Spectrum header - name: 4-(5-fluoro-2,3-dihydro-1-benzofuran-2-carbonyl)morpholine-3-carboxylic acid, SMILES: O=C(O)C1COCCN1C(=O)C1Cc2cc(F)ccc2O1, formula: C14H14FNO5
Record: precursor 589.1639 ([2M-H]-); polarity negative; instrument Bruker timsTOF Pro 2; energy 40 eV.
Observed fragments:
HIGH [> 30 %] | 294.0782 [C14H13FNO5-]	250.0883 [C13H13FNO3-]	181.0306
MID [5–30 %] | 170.0454 [C7H8NO4-]	163.0198 [C9H4FO2-]	137.0398	86.0606 [C4H8NO-]
LOW [≤ 5 %] | 130.0512 [C5H8NO3-]
